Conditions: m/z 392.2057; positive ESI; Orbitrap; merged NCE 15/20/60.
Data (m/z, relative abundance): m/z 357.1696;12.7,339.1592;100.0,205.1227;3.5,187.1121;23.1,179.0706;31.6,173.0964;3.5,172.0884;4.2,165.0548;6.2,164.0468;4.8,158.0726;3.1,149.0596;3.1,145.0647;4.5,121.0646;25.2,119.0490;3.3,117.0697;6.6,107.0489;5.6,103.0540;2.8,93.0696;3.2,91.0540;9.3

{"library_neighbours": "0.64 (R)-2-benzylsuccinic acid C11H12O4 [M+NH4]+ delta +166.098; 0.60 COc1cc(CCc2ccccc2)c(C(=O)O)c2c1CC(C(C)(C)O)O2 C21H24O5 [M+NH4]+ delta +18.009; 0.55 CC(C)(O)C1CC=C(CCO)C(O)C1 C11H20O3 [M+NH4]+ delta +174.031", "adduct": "[M+NH4]+", "formula": "C21H26O6", "precursor_ion": "C21H30NO6+", "class": "Stilbenes", "smiles": "COc1cc(CCc2ccc(OCC(O)C(C)(C)O)cc2)cc2c1OCO2", "name": "1-[4-[2-(7-methoxy-1,3-benzodioxol-5-yl)ethyl]phenoxy]-3-methylbutane-2,3-diol"}
